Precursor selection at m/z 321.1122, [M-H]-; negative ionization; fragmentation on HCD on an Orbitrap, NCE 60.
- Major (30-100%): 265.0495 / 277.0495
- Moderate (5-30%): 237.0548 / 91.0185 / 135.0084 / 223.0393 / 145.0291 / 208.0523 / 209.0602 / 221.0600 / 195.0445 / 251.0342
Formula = C20H18O4
Class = Isoflav-2-enes
Np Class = Shikimates and Phenylpropanoids > Isoflavonoids > Isoflavones
Smiles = CC(C)=CCc1cc(-c2coc3cc(O)ccc3c2=O)ccc1O
Name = Neobavaisoflavone
Main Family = Fabaceae
